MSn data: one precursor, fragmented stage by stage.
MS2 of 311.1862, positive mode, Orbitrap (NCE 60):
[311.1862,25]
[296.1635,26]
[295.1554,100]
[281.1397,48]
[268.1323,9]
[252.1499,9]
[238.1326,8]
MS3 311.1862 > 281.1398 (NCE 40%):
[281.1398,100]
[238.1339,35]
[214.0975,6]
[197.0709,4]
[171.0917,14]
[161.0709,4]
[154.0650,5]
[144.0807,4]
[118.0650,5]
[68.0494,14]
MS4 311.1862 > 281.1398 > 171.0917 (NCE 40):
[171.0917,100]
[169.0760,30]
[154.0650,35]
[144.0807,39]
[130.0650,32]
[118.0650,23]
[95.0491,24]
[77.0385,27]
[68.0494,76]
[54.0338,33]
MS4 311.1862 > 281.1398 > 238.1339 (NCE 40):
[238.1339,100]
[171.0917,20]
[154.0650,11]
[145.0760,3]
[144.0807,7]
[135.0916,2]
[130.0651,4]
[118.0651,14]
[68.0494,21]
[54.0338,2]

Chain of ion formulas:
C18H23N4O+ -(C2H6)-> C16H17N4O+ -(C5H6N2O)-> C11H11N2+
C18H23N4O+ -(C2H6)-> C16H17N4O+ -(CHNO)-> C15H16N3+
1. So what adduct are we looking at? [M+H]+
2. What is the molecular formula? C18H22N4O
3. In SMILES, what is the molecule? CC(C)(C)c1cc(Nc2ccc(C(N)=O)cc2)nc(C2CC2)n1
